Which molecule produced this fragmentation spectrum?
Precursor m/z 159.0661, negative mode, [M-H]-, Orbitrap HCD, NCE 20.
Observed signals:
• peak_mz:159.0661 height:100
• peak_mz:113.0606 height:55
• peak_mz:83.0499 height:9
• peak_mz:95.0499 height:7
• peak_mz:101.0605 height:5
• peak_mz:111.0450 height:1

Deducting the [M-H]- adduct from the precursor gives 159.0661 + 1.0073 = 160.0734 Da.
Formula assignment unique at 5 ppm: C7H12O4 (err -1.1 ppm, RDBE 2).
Subformula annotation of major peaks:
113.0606 C6H9O2-, loss of formic acid (or H2O + CO) (CH2O2)
101.0605 C5H9O2-, loss of C2H2O2
95.0499 C6H7O-, loss of CH4O3
83.0499 C5H7O-, loss of C2H4O3
Fragment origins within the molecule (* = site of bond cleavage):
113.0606 *C(C)(O)C1CCOC1
101.0605 *C(*)(O)C1CCOC1
95.0499 *C(*)(C)C1CCOC1
The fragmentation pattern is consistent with OC(C)(C(=O)O)C1CCOC1, formula C7H12O4.
